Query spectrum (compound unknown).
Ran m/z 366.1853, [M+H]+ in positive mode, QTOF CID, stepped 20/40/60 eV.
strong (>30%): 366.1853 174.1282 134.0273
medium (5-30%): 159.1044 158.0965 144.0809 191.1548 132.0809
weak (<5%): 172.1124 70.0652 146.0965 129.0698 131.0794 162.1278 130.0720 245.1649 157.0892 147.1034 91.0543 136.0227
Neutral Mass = 365.1773
Precursor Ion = C18H28N3O3S+
Fragments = 174.1282 C12H16N+, 159.1044 C11H13N+, 158.0965 C11H12N+, 144.0809 C10H10N+, 134.0273 C4H8NO2S+
Diagnostic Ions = 70.0652 = pyrrolinium (proline/pyrrolidine immonium)
Formula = C18H27N3O3S
Rdbe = 7
Groups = amide, aniline nitrogen, sulfonamide, benzene ring, pyrrolidine
Smiles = CN(C)c1cccc(C2CCCN2C(=O)CCN2CCCS2(=O)=O)c1
